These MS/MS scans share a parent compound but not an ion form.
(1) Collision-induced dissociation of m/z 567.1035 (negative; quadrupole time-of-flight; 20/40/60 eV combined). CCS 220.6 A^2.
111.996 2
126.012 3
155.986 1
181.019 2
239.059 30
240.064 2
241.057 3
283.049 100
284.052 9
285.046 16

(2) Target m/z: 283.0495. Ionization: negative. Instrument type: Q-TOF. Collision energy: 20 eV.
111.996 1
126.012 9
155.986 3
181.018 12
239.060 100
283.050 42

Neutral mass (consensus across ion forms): 284.0554 from 567.1035 as [2M-H]-; 284.0568 from 283.0495 as [M-H]-
{"formula": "C12H13ClN2O4", "fragments": "from the [M-H]- precursor, 239.060 C11H12ClN2O2-; 181.018 C8H6ClN2O-", "smiles": "C(C(=O)O)C1COCCN1C(=O)c1ccc(Cl)cn1"}
